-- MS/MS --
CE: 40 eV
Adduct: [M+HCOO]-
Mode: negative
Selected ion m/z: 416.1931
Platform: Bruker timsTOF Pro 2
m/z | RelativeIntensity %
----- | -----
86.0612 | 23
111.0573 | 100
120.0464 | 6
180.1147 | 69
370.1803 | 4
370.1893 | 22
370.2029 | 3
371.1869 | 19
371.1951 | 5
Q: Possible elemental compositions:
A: C16H31F2NO4S (+1.9 ppm), C19H25N5O3 (-2.3 ppm), C20H23F2N5 (+7.4 ppm); 50 CHNOPSFCl formulas within 10 ppm
Q: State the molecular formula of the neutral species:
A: C19H25N5O3
Q: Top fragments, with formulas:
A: 180.1147 C9H14N3O-; 111.0573 C5H7N2O-; 86.0612 C4H8NO-
Q: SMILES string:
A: CC(C)c1nc(C2CCCN2C(=O)NCCNC(=O)c2ccccc2)no1
